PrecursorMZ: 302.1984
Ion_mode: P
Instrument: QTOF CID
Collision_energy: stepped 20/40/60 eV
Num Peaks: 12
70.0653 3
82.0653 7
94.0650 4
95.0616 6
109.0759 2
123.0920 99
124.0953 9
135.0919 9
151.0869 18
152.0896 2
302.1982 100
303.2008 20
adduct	[M+H]+
neutral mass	301.1903
precursor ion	C16H24N5O+
fragments	151.0869 C8H11N2O+; 135.0919 C8H11N2+; 123.0920 C7H11N2+
diagnostic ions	70.0653 = pyrrolinium (proline/pyrrolidine immonium)
formula	C16H23N5O
groups	amide, pyrrolidine, pyrazole
smiles	Cc1nn(C)c(C)c1CC(=O)N1CCCC1c1cnn(C)c1
